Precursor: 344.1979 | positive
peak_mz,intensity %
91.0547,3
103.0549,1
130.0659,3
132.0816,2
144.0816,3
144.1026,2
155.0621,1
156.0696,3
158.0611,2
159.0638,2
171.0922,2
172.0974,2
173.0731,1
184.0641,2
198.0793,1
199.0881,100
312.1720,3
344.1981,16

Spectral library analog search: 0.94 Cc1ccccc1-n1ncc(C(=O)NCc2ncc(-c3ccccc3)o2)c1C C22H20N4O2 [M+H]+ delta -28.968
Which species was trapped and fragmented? [M+H]+
Formula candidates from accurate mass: C19H25N3O3 (+3.0 ppm), C14H31FNO5P (-5.1 ppm), C12H30FN5OS2 (+8.9 ppm), C12H30N3O6P (+9.9 ppm); 39 CHNOPSFCl formulas within 10 ppm
What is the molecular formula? C19H25N3O3
Main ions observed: 199.0881 C12H11N2O+
Which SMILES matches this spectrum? COCC1CC(OC)CN1C(=O)c1cnn(-c2ccccc2C)c1C
MS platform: Bruker timsTOF Pro 2
Which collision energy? stepped 20/40/60 eV
Collision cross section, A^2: 185.1
